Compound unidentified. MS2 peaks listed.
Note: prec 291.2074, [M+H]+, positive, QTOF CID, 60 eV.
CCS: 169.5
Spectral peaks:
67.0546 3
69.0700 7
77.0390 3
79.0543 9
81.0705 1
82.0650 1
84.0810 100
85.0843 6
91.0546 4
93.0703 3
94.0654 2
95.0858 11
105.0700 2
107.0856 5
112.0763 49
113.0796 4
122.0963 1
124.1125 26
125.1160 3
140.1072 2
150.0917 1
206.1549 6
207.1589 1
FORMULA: C17H26N2O2
GROUPS: amide; piperidine; pyrrolidine
SMILES: CCC(=O)N1CCCC(C(=O)N2CC3CC=CCC3C2)C1
